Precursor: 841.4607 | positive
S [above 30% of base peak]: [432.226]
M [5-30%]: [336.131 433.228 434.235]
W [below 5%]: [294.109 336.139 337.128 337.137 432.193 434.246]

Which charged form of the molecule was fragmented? [2M+Na]+. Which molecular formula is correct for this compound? C24H31N3O3. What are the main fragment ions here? 432.226 C24H31N3NaO3+. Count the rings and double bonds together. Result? 11. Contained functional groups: amide, benzene ring, piperidine. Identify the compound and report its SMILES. O=C(C1COc2ccccc21)N1CCCC(Cc2nc(C3CCCCCC3)no2)C1. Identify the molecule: 3-[(3-cycloheptyl-1,2,4-oxadiazol-5-yl)methyl]-1-(2,3-dihydro-1-benzofuran-3-carbonyl)piperidine. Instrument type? Bruker timsTOF Pro 2. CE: 60 eV. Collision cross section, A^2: 274.6.
